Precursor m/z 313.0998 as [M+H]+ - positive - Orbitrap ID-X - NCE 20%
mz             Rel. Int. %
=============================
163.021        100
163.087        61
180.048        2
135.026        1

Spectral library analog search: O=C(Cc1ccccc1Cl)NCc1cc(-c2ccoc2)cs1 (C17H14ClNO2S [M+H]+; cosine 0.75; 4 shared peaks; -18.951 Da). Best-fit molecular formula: C17H16N2O2S. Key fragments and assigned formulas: 163.087 C9H11N2O+; 163.021 C9H7OS+. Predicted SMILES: Cc1ccccc1NC(=O)NCc1cc(-c2ccoc2)cs1.
